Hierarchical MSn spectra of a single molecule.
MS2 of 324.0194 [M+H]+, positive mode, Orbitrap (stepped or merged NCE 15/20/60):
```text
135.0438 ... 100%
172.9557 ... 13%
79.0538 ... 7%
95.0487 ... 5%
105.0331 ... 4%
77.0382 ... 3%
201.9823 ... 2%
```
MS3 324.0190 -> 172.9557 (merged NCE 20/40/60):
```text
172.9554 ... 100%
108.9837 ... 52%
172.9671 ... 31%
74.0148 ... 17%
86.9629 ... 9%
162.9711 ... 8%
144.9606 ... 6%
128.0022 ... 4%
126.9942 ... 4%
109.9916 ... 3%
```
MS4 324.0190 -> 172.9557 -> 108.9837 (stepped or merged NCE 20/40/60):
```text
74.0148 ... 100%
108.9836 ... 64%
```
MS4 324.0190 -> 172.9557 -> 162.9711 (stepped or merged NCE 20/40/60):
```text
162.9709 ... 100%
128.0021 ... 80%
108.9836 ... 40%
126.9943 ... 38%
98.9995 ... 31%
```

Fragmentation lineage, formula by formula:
C15H12Cl2NO3+ -(C8H9NO2)-> C7H3Cl2O+ -(CHClO)-> C6H2Cl+
Q: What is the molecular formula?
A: C15H11Cl2NO3
Q: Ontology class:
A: Benzoic acids and derivatives
Q: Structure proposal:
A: O=C(NCc1ccc2c(c1)OCO2)c1c(Cl)cccc1Cl
Q: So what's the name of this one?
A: Alda-1
